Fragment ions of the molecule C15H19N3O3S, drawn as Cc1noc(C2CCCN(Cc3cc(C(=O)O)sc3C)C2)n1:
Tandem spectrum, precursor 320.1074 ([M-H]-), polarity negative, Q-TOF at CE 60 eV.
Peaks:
<peaks>
95.0255;9 <C4H3N2O->
96.0032;10 <C5H4S->
97.0118;8 <C5H5S->
108.0332;12 <C5H4N2O->
121.0402;8 <C6H5N2O->
150.0673;13 <C7H8N3O->
152.0836;100 <C7H10N3O->
164.0823;12 <C8H10N3O->
</peaks>
